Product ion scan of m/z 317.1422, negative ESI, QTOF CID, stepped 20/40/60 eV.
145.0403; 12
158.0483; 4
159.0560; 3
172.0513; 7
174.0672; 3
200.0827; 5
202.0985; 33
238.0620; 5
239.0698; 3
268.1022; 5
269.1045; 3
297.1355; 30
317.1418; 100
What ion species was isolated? [M-H]-. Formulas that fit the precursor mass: C16H19FN4O2 (+0.9 ppm), C17H28Cl2O (-7.1 ppm), C16H24F2O2S (+9.3 ppm); 39 CHNOPSFCl formulas within 10 ppm. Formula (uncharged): C16H19FN4O2. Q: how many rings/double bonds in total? 9. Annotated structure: C(C)N(Cc1nc2ccccc2c(=O)[nH]1)C(=O)C1(F)CCNC1.
